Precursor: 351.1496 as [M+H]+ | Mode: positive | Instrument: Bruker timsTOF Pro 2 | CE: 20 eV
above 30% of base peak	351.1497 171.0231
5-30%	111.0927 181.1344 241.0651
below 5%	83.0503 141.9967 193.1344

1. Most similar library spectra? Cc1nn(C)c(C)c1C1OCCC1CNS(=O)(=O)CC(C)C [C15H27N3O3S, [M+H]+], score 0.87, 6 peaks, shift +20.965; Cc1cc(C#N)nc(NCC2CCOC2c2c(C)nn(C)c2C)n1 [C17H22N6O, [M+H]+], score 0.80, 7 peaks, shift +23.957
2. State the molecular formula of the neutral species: C16H22N4O3S
3. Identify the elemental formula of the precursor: C16H23N4O3S+
4. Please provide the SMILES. Cc1nn(C)c(C)c1C1OCCC1CNS(=O)(=O)c1cccnc1
